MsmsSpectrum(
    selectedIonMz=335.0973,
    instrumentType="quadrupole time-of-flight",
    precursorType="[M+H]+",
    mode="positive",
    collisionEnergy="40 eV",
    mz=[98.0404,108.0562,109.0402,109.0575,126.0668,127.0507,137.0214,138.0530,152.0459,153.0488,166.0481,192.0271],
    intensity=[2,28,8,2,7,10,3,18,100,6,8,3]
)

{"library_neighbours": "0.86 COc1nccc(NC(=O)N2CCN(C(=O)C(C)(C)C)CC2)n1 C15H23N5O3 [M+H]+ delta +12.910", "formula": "C12H13F3N4O4", "fragments": "166.0481 C6H7F3NO+, 152.0459 C6H6N3O2+, 138.0530 C5H7F3N+, 137.0214 C5H4F3O+, 127.0507 C5H7N2O2+", "groups": "carboxylic acid; methoxy; urea; pyrrolidine; pyrimidine; trifluoromethyl", "smiles": "C(F)(F)(F)C1CN(C(=O)Nc2ccnc(OC)n2)CC1C(=O)O"}
